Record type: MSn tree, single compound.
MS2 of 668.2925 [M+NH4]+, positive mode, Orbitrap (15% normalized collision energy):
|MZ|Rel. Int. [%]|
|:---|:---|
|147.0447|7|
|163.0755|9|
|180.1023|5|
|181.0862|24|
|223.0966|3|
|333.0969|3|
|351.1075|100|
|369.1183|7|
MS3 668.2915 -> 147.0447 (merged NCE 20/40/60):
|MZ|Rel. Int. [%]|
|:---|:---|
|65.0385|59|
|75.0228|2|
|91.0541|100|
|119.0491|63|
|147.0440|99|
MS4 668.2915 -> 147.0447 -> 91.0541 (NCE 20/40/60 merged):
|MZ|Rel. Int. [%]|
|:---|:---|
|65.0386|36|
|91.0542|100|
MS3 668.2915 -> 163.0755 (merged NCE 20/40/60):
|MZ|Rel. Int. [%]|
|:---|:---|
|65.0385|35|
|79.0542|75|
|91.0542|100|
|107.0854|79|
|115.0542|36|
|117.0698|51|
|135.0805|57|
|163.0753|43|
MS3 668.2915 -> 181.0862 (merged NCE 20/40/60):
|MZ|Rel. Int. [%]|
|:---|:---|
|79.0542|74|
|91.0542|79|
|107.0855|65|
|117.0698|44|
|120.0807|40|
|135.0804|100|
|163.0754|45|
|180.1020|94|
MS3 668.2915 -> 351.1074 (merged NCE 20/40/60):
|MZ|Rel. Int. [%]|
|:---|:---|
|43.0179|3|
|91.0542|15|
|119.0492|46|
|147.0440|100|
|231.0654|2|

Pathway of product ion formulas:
C32H46NO14+ -(C23H39NO12)-> C9H7O2+ -(C2O2)-> C7H7+
C32H46NO14+ -(C22H35NO12)-> C10H11O2+
C32H46NO14+ -(C22H33NO11)-> C10H13O3+
C32H46NO14+ -(C15H27NO6)-> C17H19O8+
{"formula": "C32H42O14", "class": "Prenol lipids / Terpene glycosides", "smiles": "CC(=O)OCC1(O)CCC2C(COC3OC(CO)C(O)C(O)C3OC(=O)C=Cc3ccc(O)cc3)=COC(OC(=O)CC(C)C)C21"}
